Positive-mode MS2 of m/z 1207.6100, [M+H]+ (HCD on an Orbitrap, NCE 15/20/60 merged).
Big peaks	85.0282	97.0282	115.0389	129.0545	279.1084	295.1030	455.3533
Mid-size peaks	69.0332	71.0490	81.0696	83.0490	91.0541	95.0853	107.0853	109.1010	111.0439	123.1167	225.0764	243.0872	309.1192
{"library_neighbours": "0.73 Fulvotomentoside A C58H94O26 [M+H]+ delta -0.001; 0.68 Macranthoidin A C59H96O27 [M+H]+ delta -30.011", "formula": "C58H94O26", "fragments": "455.3533 C30H47O3+; 129.0545 C6H9O3+; 115.0389 C5H7O3+; 111.0439 C6H7O2+; 97.0282 C5H5O2+; 85.0282 C4H5O2+; 83.0490 C5H7O+; 71.0490 C4H7O+", "class": "Prenol lipids / Triterpenoids", "smiles": "CC(C)=CC1CC(C)(O)C2C3CCC4C5(C)CCC(OC6OCC(O)C(OC7OC(COC8OC(CO)C(O)C(O)C8O)C(O)C(O)C7OC7OCC(O)C(O)C7O)C6OC6OC(C)C(O)C(O)C6O)C(C)(C)C5CCC4(C)C34COC2(C4)O1", "name": "Jujuboside A", "reported_from": "Ziziphus jujuba, Ziziphus spina-christi, Ziziphus lotus"}
